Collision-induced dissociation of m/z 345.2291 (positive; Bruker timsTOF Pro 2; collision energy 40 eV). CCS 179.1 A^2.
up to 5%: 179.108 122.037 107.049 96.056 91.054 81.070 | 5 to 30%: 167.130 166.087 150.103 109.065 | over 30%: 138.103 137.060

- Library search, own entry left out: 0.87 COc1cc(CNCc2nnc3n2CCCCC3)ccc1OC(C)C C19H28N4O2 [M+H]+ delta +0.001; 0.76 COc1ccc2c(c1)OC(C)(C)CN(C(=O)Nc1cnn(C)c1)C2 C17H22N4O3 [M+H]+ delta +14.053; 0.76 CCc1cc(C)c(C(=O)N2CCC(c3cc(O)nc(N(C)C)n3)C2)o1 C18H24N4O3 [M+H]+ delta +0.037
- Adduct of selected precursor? [M+H]+
- What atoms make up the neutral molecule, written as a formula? C19H28N4O2
- Exam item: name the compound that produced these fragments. {[3-methoxy-2-(propan-2-yloxy)phenyl]methyl}({5H,6H,7H,8H,9H-[1,2,4]triazolo[4,3-a]azepin-3-yl}methyl)amine
- Tentative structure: COc1cccc(CNCc2nnc3n2CCCCC3)c1OC(C)C
